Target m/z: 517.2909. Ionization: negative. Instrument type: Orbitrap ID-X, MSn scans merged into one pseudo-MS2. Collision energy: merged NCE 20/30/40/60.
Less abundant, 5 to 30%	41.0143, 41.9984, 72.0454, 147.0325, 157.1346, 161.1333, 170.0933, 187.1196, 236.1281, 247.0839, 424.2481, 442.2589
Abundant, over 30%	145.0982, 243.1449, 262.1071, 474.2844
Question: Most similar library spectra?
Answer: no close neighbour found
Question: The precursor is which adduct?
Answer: [M-H]-
Question: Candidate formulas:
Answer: C25H42N8S2 (+1.5 ppm), C28H42N2O7 (-2.0 ppm), C19H44FN6O7P (-2.2 ppm), C26H41F3N2O5 (+2.7 ppm), C34H40F2O2 (-2.8 ppm); 90 CHNOPSFCl formulas within 5 ppm
Question: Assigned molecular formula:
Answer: C28H42N2O7
Question: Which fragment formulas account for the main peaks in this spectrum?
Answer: 474.2844 C27H40NO6-, 442.2589 C26H36NO5-, 424.2481 C26H34NO4-, 41.9984 CNO-
Question: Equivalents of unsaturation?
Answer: 9
Question: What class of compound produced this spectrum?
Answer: Macrolactams
Question: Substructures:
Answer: lactam; phenol; alcohol; methoxy; carbamate; benzene ring
Question: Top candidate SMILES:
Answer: COC1CCC=C(C)C(=O)Nc2cc(O)cc(c2)CC(C)CC(OC)C(O)C(C)C=C(C)C1OC(N)=O
Question: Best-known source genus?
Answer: Streptomyces
